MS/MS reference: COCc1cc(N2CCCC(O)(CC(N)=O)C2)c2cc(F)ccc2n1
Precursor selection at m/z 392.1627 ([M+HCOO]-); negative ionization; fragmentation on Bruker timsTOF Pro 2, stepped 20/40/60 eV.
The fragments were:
intense	287.122; 346.157
moderate	170.060; 190.067
faint	96.045; 170.064; 269.111; 288.134
